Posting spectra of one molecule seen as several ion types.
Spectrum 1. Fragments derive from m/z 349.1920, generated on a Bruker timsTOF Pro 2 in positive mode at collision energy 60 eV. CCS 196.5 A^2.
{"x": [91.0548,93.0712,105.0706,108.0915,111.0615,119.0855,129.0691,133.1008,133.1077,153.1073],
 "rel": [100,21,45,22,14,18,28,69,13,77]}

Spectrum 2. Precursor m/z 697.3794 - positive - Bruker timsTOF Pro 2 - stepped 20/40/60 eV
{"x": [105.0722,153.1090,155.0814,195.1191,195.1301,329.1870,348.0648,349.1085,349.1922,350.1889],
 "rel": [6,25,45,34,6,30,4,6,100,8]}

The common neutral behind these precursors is 348.1847 from 349.1920 as [M+H]+, 348.1861 from 697.3794 as [2M+H]+.
Based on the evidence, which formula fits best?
C19H25FN2O3
Product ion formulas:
from the [2M+H]+ precursor, 349.1922 C19H26FN2O3+; 155.0814 C7H11N2O2+
In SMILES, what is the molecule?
O=C1CC(N(C(=O)CC23CC4CC(CC(F)(C4)C2)C3)C2CC2)C(=O)N1
Best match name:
N-cyclopropyl-N-(2,5-dioxopyrrolidin-3-yl)-2-(3-fluoroadamantan-1-yl)acetamide
